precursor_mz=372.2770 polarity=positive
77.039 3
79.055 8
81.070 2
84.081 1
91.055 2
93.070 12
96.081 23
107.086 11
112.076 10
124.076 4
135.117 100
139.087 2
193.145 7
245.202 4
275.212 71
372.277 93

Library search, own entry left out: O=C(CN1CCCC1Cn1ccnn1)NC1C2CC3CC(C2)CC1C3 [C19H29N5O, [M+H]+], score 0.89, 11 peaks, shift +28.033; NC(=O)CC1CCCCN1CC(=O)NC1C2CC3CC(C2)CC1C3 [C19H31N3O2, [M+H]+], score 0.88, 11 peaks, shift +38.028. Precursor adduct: [M+H]+. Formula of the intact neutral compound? C21H33N5O. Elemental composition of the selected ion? C21H34N5O+. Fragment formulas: 275.212 C17H27N2O+, 135.117 C10H15+, 107.086 C8H11+, 96.081 C6H10N+, 93.070 C7H9+. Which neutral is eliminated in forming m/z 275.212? C4H7N3. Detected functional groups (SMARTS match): amide, tertiary amine, pyrrolidine. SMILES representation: Cc1nc(C)n(CC2CCCN2CC(=O)NC2C3CC4CC(C3)CC2C4)n1. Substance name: N-(adamantan-2-yl)-2-[(2S)-2-[(3,5-dimethyl-1H-1,2,4-triazol-1-yl)methyl]pyrrolidin-1-yl]acetamide. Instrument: Bruker timsTOF Pro 2. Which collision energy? stepped 20/40/60 eV. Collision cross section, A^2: 197.1.
